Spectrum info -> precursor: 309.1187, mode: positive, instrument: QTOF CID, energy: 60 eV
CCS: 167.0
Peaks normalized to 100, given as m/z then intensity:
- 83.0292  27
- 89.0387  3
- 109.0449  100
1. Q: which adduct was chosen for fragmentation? [M+H]+
2. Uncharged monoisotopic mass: 308.1107
3. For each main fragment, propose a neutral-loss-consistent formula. 109.0449 C7H6F+; 89.0387 C7H5+
4. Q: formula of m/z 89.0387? C7H5+
5. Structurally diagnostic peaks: 109.0449 = fluorobenzyl
6. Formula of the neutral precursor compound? C14H17FN4OS
7. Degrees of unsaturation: 8
8. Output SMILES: Cc1nnc(SCc2ccc(F)cc2)n1CC(=O)N(C)C
9. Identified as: 2-(3-{[(4-fluorophenyl)methyl]sulfanyl}-5-methyl-4H-1,2,4-triazol-4-yl)-N,N-dimethylacetamide
